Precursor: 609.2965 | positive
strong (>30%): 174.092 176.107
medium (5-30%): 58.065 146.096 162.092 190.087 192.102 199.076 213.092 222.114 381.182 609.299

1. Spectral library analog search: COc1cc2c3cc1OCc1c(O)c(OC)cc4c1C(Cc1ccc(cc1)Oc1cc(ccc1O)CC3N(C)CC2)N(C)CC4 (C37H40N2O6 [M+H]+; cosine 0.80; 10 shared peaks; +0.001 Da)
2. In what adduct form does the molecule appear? [M+H]+
3. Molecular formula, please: C37H40N2O6
4. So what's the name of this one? Berbamine
5. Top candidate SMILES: COc1cc2c3cc1Oc1c(OC)c(OC)cc4c1C(Cc1ccc(O)c(c1)Oc1ccc(cc1)CC3N(C)CC2)N(C)CC4
6. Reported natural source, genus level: Berberis
7. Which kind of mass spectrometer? Orbitrap ID-X
8. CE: stepped or merged NCE 20/45/60
